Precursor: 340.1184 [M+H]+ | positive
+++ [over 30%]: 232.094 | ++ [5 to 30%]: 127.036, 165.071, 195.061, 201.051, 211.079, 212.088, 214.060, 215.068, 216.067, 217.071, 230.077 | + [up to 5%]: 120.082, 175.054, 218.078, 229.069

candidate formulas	C17H19F2NO2S (+2.0 ppm), C11H21F4NO4S (-4.8 ppm), C20H18FNOS (+5.3 ppm), C10H22N5O4PS (-5.6 ppm); 71 CHNOPSFCl formulas within 10 ppm
formula	C17H19F2NO2S
fragments	232.094 C14H12F2N+, 215.068 C14H9F2+, 214.060 C14H8F2+, 195.061 C14H8F+, 127.036 C7H5F2+
smiles	c1cc(F)c(F)cc1CNc1cccc(CS(=O)(=O)C(C)C)c1
instrument	Bruker timsTOF Pro 2
collision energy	stepped 20/40/60 eV
ccs	182.2
